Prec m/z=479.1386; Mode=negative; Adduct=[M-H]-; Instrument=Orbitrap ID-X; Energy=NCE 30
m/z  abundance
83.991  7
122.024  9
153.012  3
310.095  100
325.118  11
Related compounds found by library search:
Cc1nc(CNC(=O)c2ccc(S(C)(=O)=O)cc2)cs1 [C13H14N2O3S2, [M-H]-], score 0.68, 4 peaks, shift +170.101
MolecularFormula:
C24H24N4O5S
double_bond_equivalents:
15
What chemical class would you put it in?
Organooxygen compounds / Ethers
Which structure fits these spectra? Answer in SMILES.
COc1cc(Oc2ccnc3cc(OC)c(OC)cc23)ccc1NC(=O)NC(C)c1nccs1
